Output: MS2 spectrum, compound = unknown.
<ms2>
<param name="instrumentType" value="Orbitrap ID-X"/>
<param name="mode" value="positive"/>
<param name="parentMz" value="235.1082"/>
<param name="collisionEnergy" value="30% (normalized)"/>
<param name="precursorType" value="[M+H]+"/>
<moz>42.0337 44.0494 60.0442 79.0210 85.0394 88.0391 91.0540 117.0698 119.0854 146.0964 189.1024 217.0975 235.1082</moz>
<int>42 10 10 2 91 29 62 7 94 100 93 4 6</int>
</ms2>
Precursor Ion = C12H15N2O3+
Fragments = 189.1024 C11H13N2O+, 146.0964 C10H12N+, 119.0854 C9H11+
Neutral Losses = CH2O2 (formic acid (or H2O + CO)) to 189.1024
Formula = C12H14N2O3
Rdbe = 7
Groups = carboxylic acid, urea, benzene ring
Smiles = c1cccc(C2CCN(CC(=O)O)C(=O)N2)c1
